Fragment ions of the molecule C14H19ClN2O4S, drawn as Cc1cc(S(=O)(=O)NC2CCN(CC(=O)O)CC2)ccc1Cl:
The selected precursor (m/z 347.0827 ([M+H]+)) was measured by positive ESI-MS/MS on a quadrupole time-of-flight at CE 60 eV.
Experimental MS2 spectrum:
[125.016 (100) (C7H6Cl+); 109.045 (79); 111.092 (54) (C6H11N2+); 96.081 (51) (C6H10N+); 149.077 (46) (C5H13N2OS+); 89.039 (22) (C7H5+); 68.050 (20) (C4H6N+); 112.076 (19) (C6H10NO+); 134.053 (14) (C4H10N2OS+); 99.000 (9); 82.065 (9) (C5H8N+)]
Collision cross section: 186.2
